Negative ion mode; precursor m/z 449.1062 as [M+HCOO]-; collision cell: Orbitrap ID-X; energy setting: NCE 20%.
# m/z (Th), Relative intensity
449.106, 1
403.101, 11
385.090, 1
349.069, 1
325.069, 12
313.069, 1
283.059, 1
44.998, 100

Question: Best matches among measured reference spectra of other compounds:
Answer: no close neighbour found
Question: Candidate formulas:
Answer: C13H20ClF3N4O5 (+1.4 ppm), C10H21ClF4N4O6 (-1.4 ppm), C13H25FN2O7S2 (-1.8 ppm), C13H22F6O5S (-3.0 ppm), C21H21FO5S (-3.4 ppm); 99 CHNOPSFCl formulas within 5 ppm
Question: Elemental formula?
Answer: C21H21FO5S
Question: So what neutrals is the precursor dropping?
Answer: CH2O2 (formic acid from the adduct) to 403.101
Question: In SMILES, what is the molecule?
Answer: OCC1OC(c2ccc(F)c(Cc3cc4ccccc4s3)c2)C(O)C(O)C1O
Question: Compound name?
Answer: Ipragliflozin
